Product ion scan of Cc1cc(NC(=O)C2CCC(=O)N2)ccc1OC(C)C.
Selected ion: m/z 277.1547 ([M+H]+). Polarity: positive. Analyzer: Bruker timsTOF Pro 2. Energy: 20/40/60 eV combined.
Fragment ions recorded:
	77.0389  6
	79.0545  4
	84.0448  68
	107.0495  12
	109.0527  25
	124.0763  57
	166.1232  100
	235.1081  9
	277.1550  8
